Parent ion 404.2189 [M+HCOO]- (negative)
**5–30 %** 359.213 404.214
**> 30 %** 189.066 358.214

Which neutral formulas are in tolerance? C20H29N3O3 (-0.5 ppm), C13H26FN9O2 (+3.8 ppm), C14H31F2N3O5 (-6.9 ppm), C20H29F4N (-8.1 ppm), C17H33N3O3S (-9.9 ppm); 27 CHNOPSFCl formulas within 10 ppm
Top-ranked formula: C20H29N3O3
Major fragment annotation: 358.214 C20H28N3O3-, 189.066 C10H9N2O2-
Structure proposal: NC(=O)c1cccc(CCNC(=O)N2CCC(OC3CCCC3)CC2)c1
Name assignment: N-[2-(3-carbamoylphenyl)ethyl]-4-(cyclopentyloxy)piperidine-1-carboxamide
Instrument: Bruker timsTOF Pro 2
Energy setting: 20 eV
CCS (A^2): 198.7
